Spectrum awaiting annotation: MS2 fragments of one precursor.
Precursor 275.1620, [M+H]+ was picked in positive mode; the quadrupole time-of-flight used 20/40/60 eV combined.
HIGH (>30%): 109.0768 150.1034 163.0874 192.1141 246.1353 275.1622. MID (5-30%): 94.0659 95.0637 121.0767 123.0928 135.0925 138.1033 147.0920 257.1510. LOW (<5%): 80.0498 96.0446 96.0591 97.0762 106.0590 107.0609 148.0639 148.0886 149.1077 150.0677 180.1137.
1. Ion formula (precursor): C13H19N6O+
2. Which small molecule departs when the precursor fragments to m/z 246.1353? CH3N
3. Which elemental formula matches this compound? C13H18N6O
4. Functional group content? amide, secondary amine, pyrrolidine, pyrazole
5. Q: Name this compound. (3R,4S)-4-(1,5-dimethyl-1H-pyrazol-4-yl)-N-(1H-pyrazol-4-yl)pyrrolidine-3-carboxamide
6. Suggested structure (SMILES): Cc1c(C2CNCC2C(=O)Nc2cn[nH]c2)cnn1C
